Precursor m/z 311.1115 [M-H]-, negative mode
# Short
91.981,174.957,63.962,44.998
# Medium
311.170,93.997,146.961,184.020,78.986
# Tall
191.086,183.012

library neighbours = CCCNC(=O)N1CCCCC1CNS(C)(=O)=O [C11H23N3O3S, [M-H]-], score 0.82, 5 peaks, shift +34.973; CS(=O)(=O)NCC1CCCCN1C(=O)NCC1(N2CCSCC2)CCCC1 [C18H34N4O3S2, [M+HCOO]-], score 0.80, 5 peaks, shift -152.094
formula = C11H24N2O4S2
instrument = Orbitrap ID-X
collision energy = NCE 45%
